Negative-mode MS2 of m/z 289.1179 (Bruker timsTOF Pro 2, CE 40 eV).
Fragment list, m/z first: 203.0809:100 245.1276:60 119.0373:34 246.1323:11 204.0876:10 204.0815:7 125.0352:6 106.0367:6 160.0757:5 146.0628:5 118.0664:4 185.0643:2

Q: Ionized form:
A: [M-H]-
Q: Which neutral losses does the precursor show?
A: CO2 (carbon dioxide) to 245.1276
Q: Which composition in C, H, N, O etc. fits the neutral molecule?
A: C15H18N2O4
Q: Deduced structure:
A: C(=O)(NC1CCN(C(C)C)C1=O)c1ccc(C(=O)O)cc1
